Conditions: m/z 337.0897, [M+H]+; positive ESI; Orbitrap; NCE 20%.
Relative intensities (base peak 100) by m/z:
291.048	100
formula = C20H16O3S
fragments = 291.048 C18H11O2S+
smiles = CCOC(=O)c1c(-c2ccccc2)cc(-c2ccccc2)sc1=O
